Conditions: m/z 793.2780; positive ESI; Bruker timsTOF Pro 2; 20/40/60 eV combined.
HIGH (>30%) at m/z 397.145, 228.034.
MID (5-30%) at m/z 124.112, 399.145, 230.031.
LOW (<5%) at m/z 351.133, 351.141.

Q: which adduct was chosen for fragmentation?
[2M+H]+
What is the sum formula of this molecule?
C18H24N2O6S
Structural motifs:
carboxylic acid, amide, methoxy, sulfonamide, benzene ring, pyrrolidine
Name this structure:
1-[4-methoxy-3-(methylsulfamoyl)benzoyl]-octahydro-1H-indole-2-carboxylic acid
Annotation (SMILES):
S(=O)(=O)(NC)c1cc(C(=O)N2C(C(=O)O)CC3CCCCC32)ccc1OC
